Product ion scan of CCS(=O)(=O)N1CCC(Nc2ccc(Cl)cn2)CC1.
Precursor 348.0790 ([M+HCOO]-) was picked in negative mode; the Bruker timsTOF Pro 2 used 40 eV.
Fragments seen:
WEAK (0-5%) at m/z 127.0079 / 302.0736 [C12H17ClN3O2S-] / 208.0647 [C10H11ClN3-] / 153.0197.
MEDIUM (5-30%) at m/z 93.0007 [C2H5O2S-].
STRONG (30-100%) at m/z 210.0802 [C10H13ClN3-].
